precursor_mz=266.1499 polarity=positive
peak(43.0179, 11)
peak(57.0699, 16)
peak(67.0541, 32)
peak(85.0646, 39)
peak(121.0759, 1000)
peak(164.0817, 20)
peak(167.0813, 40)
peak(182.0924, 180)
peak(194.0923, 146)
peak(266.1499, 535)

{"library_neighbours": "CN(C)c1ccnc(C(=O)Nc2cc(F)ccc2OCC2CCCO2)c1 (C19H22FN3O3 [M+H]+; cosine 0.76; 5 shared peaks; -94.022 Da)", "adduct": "[M+H]+", "candidate_formulas": "C13H19N3O3 (-0.1 ppm), C8H20ClN7O (+3.2 ppm), C7H20N7O2P (+3.8 ppm), C10H20FN3O4 (-4.4 ppm); 5 CHNOPSFCl formulas within 5 ppm", "formula": "C13H19N3O3", "smiles": "O=C(NOC1CCOCC1)C1CCCc2ccnn21", "instrument": "Orbitrap ID-X", "collision_energy": "20% (normalized)"}
